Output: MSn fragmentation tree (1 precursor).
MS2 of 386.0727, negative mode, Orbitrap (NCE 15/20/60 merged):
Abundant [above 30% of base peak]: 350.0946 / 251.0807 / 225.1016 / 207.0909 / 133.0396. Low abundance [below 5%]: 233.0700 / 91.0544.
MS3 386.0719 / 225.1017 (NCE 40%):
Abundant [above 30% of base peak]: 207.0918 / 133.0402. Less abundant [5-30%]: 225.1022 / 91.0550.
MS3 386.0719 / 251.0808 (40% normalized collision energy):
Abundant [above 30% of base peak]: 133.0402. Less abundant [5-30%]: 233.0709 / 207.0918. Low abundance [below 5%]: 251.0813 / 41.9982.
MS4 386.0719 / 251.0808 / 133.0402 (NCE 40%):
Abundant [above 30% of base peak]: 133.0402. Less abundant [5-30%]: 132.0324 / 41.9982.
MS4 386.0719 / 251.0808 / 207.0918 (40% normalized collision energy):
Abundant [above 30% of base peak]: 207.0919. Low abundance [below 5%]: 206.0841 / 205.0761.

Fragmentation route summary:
C19H17ClN3O2S-, minus C5H4ClNOS gives C14H13N2O-
C19H17ClN3O2S-, minus C4H6ClNS gives C15H11N2O2-, minus C8H6O gives C7H5N2O-
C19H17ClN3O2S-, minus C4H6ClNS gives C15H11N2O2-, minus CO2 gives C14H11N2-
{"adduct": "[M+Cl]-", "formula": "C19H17N3O2S", "smiles": "Cc1ccccc1C(=O)Nc1ccccc1NC(=O)Nc1cccs1"}
